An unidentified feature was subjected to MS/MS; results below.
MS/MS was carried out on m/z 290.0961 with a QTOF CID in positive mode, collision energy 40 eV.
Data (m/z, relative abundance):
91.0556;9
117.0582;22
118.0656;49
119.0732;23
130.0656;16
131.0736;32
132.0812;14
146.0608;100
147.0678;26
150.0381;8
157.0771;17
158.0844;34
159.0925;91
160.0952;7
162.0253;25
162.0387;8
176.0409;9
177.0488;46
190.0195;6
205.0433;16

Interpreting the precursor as [M+H]+ gives M = 290.0961 - 1.0073, i.e. 289.0888 Da.
Tolerance 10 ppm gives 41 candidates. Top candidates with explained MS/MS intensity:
C14H15N3O2S +1.1 ppm, 99%
C11H13F2N3O4 +4.9 ppm, 95%
C6H11F4N7O2 -7.7 ppm, 95%
C7H20N3O5PS +9.3 ppm, 96%
C7H15F3N5O2P -9.4 ppm, 97%
Preferred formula C14H15N3O2S -- +1.1 ppm, RDBE 9, strongest fragment support.
Consistent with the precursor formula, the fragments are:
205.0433 C10H9N2OS+, loss of C4H7NO
190.0195 C9H6N2OS+, loss of C5H10NO
177.0488 C9H9N2S+, loss of C5H7NO2
176.0409 C9H8N2S+, loss of C5H8NO2
162.0253 C8H6N2S+, loss of C6H10NO2
159.0925 C10H11N2+, loss of C4H5NO2S
158.0844 C10H10N2+, loss of C4H6NO2S
157.0771 C10H9N2+, loss of C4H7NO2S
91.0556 C7H7+, loss of C7H9N3O2S
Substructure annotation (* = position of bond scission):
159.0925 *c1nccn1-c1cccc(C)c1
158.0844 *c1nccn1-c1cccc(C)c1
157.0771 *c1nccn1-c1cccc(C)c1
91.0556 *c1cccc(C)c1
Our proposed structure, S(=O)(=O)(CCCC#N)c1nccn1-c1cccc(C)c1, matches the formula C14H15N3O2S.
